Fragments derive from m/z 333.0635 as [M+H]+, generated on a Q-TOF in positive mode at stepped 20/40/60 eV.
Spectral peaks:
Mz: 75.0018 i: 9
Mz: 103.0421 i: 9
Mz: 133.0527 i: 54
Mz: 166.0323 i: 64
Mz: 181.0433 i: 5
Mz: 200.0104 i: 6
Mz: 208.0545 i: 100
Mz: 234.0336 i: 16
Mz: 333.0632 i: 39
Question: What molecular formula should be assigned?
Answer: C12H11F3N4O2S
Question: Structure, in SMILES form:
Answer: COc1cccc(-c2nsc(NC(=O)NCC(F)(F)F)n2)c1
